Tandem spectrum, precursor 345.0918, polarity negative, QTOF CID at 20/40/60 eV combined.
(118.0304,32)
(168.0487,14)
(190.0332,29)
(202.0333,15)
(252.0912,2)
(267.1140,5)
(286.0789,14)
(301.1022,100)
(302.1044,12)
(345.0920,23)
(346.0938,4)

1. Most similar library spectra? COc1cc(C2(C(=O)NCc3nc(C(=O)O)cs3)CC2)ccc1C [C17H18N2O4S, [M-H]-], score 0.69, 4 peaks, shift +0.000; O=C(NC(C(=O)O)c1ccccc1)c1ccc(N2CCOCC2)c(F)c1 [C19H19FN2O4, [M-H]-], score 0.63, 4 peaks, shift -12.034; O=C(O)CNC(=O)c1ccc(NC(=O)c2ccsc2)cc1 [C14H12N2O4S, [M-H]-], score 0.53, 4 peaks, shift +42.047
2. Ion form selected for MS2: [M-H]-
3. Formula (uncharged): C17H18N2O4S
4. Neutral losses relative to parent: CO2 (carbon dioxide) to 301.1022
5. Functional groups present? carboxylic acid; amide; methoxy; benzene ring; piperidine; thiazole
6. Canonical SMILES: COc1ccc(-c2ncc(C(=O)N3CCCCC3C(=O)O)s2)cc1
